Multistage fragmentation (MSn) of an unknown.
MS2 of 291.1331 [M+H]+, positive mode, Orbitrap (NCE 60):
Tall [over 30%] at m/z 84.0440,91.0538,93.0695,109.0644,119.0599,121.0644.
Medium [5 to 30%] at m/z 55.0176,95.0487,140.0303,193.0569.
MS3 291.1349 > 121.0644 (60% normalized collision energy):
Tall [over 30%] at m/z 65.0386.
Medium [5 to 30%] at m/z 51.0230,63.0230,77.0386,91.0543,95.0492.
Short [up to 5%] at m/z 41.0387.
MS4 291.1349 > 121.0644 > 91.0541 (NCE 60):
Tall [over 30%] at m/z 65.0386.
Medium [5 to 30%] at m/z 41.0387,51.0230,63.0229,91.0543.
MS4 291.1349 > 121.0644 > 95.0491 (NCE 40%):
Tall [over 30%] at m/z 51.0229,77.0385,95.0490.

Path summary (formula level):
C15H19N2O4+ -(C7H10N2O3)-> C8H9O+ -(CH2O)-> C7H7+
C15H19N2O4+ -(C7H10N2O3)-> C8H9O+ -(C2H2)-> C6H7O+
- Composition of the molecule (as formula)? C15H18N2O4
- Connectivity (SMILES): C(CC(=O)NC1CCC(=O)NC1=O)Oc1ccc(C)cc1
